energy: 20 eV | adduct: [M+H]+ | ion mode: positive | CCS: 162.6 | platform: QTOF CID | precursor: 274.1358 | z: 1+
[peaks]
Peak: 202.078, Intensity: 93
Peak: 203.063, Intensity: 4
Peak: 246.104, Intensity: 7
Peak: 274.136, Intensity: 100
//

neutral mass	273.1277
formula	C15H16FN3O
groups	alcohol; nitrile; benzene ring; pyridine; aryl fluoride
smiles	Cc1cc(F)cc2c(NC(C)CCO)c(C#N)cnc12
